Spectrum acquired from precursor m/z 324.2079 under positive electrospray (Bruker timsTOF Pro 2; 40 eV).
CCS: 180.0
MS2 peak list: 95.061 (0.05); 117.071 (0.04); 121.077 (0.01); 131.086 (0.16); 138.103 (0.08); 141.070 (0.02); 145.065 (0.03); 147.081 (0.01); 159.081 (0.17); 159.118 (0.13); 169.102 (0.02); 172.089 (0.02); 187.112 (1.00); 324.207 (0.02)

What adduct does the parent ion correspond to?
[M+H]+
Report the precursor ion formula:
C20H26N3O+
Predicted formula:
C20H25N3O
How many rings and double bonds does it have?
10
Annotation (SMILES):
c1cn2c(n1)CCC(NC1CCCOc3cc4c(cc31)CCC4)C2
Proposed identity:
N-{2H,3H,4H,5H,7H,8H,9H-indeno[5,6-b]oxepin-5-yl}-5H,6H,7H,8H-imidazo[1,2-a]pyridin-6-amine
